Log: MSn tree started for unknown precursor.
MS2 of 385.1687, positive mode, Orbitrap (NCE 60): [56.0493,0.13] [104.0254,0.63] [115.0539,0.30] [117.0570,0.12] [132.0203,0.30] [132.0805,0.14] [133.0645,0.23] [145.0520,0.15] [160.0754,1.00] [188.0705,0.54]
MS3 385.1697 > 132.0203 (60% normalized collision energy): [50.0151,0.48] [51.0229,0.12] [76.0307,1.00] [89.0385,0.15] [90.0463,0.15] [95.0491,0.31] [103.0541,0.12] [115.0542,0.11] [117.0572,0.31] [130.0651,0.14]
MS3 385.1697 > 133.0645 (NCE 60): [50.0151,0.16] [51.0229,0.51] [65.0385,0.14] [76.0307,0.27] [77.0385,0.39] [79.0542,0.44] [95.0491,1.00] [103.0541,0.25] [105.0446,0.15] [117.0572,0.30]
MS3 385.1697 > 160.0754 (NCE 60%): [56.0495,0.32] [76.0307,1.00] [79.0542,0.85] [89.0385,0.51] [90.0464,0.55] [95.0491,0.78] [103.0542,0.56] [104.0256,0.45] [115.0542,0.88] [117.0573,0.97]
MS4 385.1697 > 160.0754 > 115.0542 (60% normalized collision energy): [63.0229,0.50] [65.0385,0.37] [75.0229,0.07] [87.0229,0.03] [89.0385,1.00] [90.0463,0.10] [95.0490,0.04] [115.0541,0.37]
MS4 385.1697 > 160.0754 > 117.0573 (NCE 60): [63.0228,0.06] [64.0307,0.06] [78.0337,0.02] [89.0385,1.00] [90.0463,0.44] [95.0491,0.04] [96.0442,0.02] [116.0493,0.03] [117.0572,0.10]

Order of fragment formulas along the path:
C20H25N4O2S+ -(C12H21N4S)-> C8H4O2+
C20H25N4O2S+ -(C10H15N3OS)-> C10H10NO+ -(CH3NO)-> C9H7+
C20H25N4O2S+ -(C10H15N3OS)-> C10H10NO+ -(C2H3O)-> C8H7N+
State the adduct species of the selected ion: [M+H]+. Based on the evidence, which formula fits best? C20H24N4O2S. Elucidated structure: Cc1csc(N2CCN(C(=O)c3ccc(C(=O)NC4CC4)cc3)CC2C)n1.
